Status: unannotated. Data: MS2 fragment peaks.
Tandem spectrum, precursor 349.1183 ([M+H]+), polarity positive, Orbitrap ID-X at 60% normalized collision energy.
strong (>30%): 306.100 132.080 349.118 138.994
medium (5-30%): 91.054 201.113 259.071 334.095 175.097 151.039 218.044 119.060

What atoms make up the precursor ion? C20H17N2O4+. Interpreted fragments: 306.100 C18H14N2O3+, 259.071 C13H11N2O4+, 91.054 C7H7+. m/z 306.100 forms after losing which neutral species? C2H3O. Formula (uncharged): C20H16N2O4. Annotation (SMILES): COc1ccc2c(=O)c3c(=O)n(-c4ccc(C)cc4)c(C)nc3oc2c1.
